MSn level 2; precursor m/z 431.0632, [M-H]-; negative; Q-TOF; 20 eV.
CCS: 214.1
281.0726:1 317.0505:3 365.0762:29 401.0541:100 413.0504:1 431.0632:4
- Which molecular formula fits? C21H18ClFN2O3S
- Main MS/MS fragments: 401.0541 C20H15ClFN2O2S-, 365.0762 C20H14FN2O2S-
- What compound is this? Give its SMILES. c1(C(=O)NCc2ccc(C(=O)NC(CO)c3ccc(Cl)c(F)c3)cc2)cccs1
